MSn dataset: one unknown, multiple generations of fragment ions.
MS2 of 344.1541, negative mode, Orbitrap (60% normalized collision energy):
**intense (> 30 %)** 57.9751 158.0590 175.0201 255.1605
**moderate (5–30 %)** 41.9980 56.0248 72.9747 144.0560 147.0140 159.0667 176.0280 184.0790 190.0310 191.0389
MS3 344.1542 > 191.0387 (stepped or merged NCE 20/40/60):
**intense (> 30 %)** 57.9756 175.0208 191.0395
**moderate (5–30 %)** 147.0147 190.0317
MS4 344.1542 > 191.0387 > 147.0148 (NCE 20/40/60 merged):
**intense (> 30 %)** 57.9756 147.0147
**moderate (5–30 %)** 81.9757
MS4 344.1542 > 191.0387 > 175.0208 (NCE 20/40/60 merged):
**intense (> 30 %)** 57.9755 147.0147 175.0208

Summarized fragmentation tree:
C17H22N5OS- -(C9H15NO)-> C8H7N4S- -(H2N3)-> C8H5NS-
C17H22N5OS- -(C9H15NO)-> C8H7N4S- -(H2N)-> C8H5N3S-
- Selected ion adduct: [M-H]-
- Determine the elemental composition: C17H23N5OS
- Structure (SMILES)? CC1CCCCC1NC(=O)CSc1nnc(-c2ccccc2)n1N
